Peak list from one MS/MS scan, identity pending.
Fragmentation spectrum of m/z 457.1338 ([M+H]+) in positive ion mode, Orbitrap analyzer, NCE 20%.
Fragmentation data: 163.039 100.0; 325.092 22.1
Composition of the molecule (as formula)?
C20H24O12
Structural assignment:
O=c1ccc2ccc(OC3OC(COC4OCC(O)(CO)C4O)C(O)C(O)C3O)cc2o1
Proposed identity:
apiosylskimmin
